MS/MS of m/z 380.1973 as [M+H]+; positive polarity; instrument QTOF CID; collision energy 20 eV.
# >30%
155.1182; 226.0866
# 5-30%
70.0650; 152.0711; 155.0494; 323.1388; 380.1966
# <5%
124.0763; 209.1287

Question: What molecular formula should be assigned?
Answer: C22H25N3O3
Question: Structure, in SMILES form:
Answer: O=C(NCCC(=O)N1CCCC1C(=O)NC1CC1)c1ccc2ccccc2c1
